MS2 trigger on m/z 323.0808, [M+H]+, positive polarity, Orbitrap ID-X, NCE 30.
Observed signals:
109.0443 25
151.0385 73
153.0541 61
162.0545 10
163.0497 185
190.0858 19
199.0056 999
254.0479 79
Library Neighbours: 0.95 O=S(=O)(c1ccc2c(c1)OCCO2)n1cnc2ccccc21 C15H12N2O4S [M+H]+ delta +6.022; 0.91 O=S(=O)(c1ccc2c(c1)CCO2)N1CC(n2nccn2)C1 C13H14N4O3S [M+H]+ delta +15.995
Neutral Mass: 322.0736
Candidate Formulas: C13H14N4O4S (-0.2 ppm), C15H21Cl2FS (+3.2 ppm), C10H15FN4O5S (-3.7 ppm), C14H15FN4S2 (+4.1 ppm); 43 CHNOPSFCl formulas within 5 ppm
Formula: C13H14N4O4S
Fragments: 254.0479 C11H12NO4S+, 199.0056 C8H7O4S+
Smiles: O=S(=O)(c1ccc2c(c1)OCCO2)N1CC(n2ccnn2)C1
